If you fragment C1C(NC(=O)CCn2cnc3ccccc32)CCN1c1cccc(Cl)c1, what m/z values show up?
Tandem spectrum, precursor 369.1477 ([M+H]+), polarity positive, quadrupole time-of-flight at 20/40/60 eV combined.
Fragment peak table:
strong (>30%): 369.1492 [C20H22ClN4O+] 180.0583 [C10H11ClN+]
medium (5-30%): 138.0112 [C7H5ClN+] 111.0002 [C6H4Cl+] 119.0611 [C7H7N2+] 178.0427 [C10H9ClN+] 173.0716 [C10H9N2O+]
weak (<5%): 131.0616 143.0737 [C10H9N+] 251.0954 [C13H16ClN2O+] 117.0586 [C8H7N+] 130.0658 [C9H8N+] 144.0812 [C10H10N+] 145.0403
